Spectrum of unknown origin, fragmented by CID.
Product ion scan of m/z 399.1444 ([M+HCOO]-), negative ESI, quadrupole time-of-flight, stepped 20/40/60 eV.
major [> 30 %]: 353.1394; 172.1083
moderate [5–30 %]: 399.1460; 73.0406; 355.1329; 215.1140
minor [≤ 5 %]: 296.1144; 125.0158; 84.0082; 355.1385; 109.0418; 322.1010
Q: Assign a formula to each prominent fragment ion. 353.1394 C16H22ClN4O3-, 172.1083 C7H14N3O2-, 73.0406 C2H5N2O-
From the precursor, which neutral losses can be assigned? CH2O2 (formic acid from the adduct) to 353.1394
Molecular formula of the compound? C16H23ClN4O3
Sum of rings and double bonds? 7
Which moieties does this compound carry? urea; benzene ring; morpholine; aryl chloride
Molecular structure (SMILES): CNC(=O)NCC1CN(C(=O)NCCc2cccc(Cl)c2)CCO1
What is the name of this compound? N-[2-(3-chlorophenyl)ethyl]-2-{[(methylcarbamoyl)amino]methyl}morpholine-4-carboxamide
